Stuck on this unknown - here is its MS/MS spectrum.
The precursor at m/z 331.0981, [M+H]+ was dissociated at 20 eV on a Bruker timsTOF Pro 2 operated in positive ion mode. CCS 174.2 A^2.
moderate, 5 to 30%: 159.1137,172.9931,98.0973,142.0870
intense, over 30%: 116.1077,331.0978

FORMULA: C15H20Cl2N2O2
GROUPS: alcohol, urea, benzene ring, piperidine, aryl chloride
SMILES: CC(NC(=O)N1CCCC(CO)C1)c1ccc(Cl)cc1Cl
NAME: N-[(1S)-1-(2,4-dichlorophenyl)ethyl]-3-(hydroxymethyl)piperidine-1-carboxamide
